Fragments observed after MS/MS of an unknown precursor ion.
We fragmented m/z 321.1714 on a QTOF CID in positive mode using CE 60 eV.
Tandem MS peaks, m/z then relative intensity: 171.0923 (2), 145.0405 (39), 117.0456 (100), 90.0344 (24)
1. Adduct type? [M+H]+
2. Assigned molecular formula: C19H20N4O
3. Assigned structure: O=C(Nc1ccccc1N1CCCCC1)c1ccc2[nH]cnc2c1
